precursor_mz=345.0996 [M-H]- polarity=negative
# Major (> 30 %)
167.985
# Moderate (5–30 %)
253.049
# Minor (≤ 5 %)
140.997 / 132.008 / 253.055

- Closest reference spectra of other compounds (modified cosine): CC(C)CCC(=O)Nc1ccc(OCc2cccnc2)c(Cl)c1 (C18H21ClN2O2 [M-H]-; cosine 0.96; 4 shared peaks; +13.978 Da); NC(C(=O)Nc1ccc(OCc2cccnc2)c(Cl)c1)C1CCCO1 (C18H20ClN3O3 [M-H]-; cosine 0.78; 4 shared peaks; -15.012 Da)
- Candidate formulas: C18H19ClN2O3 (-4.5 ppm), C10H21F2N4O3PS (+8.3 ppm), C17H24Cl2O3 (-9.7 ppm); 92 CHNOPSFCl formulas within 10 ppm
- What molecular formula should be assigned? C18H19ClN2O3
- Assigned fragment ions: 253.049 C12H12ClNO3-, 167.985 C7H3ClNO2-
- Elucidated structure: c1c(NC(=O)C2CCCOC2)ccc(OCc2cccnc2)c1Cl
- Instrument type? Bruker timsTOF Pro 2
- CE: 40 eV
- CCS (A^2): 202.0
